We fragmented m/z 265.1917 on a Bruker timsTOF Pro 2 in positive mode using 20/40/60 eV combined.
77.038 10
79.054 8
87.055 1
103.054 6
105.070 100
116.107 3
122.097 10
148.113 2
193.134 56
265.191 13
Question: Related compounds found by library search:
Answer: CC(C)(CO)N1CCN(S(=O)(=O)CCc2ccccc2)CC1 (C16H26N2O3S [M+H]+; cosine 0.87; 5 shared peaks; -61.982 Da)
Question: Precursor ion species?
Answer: [M+H]+
Question: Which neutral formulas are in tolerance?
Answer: C12H25FN2O3 (-1.9 ppm), C15H24N2O2 (+2.4 ppm), C13H29O3P (-3.8 ppm), C10H25ClN6 (+5.7 ppm), C8H21FN8O (+8.3 ppm); 7 CHNOPSFCl formulas within 10 ppm
Question: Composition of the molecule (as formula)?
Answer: C15H24N2O2
Question: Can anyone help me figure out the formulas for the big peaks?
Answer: 193.134 C11H17N2O+, 122.097 C8H12N+, 105.070 C8H9+, 79.054 C6H7+, 77.038 C6H5+
Question: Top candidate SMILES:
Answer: C(NC(=O)CN(C)C(C)(C)CO)c1ccccc1C
